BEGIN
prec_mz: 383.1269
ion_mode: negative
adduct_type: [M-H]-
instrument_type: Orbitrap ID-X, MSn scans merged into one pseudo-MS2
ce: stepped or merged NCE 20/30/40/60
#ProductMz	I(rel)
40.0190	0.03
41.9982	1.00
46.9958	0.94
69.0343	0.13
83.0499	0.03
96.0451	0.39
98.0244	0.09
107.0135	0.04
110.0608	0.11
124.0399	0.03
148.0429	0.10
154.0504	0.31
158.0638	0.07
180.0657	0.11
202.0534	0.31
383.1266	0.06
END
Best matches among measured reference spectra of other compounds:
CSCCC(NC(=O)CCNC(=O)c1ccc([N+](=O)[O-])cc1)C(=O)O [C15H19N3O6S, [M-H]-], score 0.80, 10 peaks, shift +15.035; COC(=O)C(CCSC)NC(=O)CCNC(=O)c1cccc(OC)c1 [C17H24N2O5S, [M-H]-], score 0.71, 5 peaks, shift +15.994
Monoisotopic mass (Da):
384.1355
Candidate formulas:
C17H25Cl2F3N2 (-1.3 ppm), C26H21FS (-1.6 ppm), C18H20ClF3N4 (+3.4 ppm), C17H24N2O6S (-3.5 ppm), C13H26ClF4N2O2P (-3.8 ppm); 66 CHNOPSFCl formulas within 5 ppm
Which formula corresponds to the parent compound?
C17H24N2O6S
Can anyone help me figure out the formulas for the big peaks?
202.0534 C8H12NO3S-; 180.0657 C9H10NO3-; 154.0504 C7H8NO3-; 110.0608 C6H8NO-; 96.0451 C5H6NO-; 69.0343 C4H5O-; 46.9958 CH3S-; 41.9982 CNO-
Which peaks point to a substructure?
41.9982 = cyanate
In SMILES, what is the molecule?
COc1ccc(C(=O)NCCC(=O)NC(CCSC)C(=O)O)cc1OC
Can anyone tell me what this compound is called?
N-((3,4-dimethoxyphenyl)carbonyl)-beta-alanylmethionine
